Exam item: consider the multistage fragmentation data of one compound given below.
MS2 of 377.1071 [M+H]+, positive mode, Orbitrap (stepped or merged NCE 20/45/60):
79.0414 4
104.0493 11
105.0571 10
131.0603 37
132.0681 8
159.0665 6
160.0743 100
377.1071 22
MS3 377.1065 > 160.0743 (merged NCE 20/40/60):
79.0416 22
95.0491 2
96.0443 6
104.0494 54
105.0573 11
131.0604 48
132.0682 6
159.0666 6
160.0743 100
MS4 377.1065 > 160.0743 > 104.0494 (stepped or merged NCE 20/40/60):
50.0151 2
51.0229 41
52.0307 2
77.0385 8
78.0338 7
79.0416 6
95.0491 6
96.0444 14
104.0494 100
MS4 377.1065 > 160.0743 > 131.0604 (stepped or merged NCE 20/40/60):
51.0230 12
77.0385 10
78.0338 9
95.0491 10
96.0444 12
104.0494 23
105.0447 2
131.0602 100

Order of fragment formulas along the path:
C20H17N4O2S+ -(C12H9O2S)-> C8H8N4+ -(HN2)-> C8H7N2+
Formula: C20H16N4O2S
Smiles: O=S(=O)(Nc1cc(-c2cccnc2)[nH]n1)c1cccc(-c2ccccc2)c1
